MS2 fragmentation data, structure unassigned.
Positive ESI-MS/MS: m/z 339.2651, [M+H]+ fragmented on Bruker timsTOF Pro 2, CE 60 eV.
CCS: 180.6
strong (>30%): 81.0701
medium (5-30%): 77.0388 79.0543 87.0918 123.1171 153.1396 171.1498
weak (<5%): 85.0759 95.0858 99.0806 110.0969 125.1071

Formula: C19H34N2O3
Smiles: CCC(C(=O)N1CCN(C2CCCC2O)CC1)C1(O)CCCCC1
